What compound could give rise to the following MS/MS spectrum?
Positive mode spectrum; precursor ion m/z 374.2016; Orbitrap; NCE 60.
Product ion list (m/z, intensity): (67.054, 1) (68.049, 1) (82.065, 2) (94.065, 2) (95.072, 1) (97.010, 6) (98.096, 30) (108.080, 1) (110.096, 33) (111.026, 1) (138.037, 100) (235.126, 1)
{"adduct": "[M+H]+", "neutral_mass": "373.1936", "precursor_ion": "C19H28N5OS+", "fragments": "138.037 C7H8NS+; 110.096 C7H12N+; 98.096 C6H12N+", "formula": "C19H27N5OS", "rdbe": "9", "groups": "methoxy, tertiary amine, aniline nitrogen, piperidine, thiazole", "smiles": "COc1nccnc1N(C)CC1CCN(Cc2nc3c(s2)CCC3)CC1"}
